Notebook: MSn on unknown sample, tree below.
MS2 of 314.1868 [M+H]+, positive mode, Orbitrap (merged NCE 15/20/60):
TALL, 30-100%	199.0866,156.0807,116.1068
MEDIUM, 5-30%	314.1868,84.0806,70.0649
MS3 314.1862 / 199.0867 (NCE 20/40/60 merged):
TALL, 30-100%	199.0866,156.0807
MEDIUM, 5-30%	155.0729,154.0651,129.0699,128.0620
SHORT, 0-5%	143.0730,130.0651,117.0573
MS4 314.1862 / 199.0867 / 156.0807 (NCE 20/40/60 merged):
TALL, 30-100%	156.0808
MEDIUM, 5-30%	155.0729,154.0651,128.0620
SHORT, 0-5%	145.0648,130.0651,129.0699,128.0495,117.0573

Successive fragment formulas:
C18H24N3O2+, minus C6H13NO gives C12H11N2O+, minus CHNO gives C11H10N+
Formula	C18H23N3O2
Smiles	COC1CCN(C(=O)NCCc2cccc3cccnc23)CC1
